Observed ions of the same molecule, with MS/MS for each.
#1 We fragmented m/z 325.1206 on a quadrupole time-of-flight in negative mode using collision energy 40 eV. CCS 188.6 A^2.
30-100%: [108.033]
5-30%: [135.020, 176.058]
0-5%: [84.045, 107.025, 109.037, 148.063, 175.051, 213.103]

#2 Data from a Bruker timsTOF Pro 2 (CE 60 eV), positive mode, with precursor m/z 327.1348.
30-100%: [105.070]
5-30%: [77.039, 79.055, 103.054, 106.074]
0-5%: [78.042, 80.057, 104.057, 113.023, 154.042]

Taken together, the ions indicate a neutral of 326.1279 from 325.1206 as [M-H]-, 326.1275 from 327.1348 as [M+H]+.
1. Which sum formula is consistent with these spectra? C18H18N2O4
2. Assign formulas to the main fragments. from the [M+H]+ precursor, 105.070 C8H9+, 103.054 C8H7+, 79.055 C6H7+, 77.039 C6H5+
3. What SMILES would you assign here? Cc1ccc(Cn2cccc(NC(=O)C3CC3C(=O)O)c2=O)cc1
4. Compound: 2-({1-[(4-methylphenyl)methyl]-2-oxo-1,2-dihydropyridin-3-yl}carbamoyl)cyclopropane-1-carboxylic acid
